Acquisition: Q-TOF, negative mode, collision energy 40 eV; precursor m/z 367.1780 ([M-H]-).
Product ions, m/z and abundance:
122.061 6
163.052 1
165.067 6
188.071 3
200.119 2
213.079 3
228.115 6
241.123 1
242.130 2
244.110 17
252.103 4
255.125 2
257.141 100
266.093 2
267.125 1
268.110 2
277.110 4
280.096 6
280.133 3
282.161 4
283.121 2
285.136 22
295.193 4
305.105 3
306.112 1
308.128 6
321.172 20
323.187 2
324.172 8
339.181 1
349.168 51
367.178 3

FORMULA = C20H24N4O3
GROUPS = amide, aniline nitrogen, benzene ring, piperidine
SMILES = NC(=O)c1ccc(NC(=O)c2coc(CC3CC3)n2)cc1N1CCCCC1
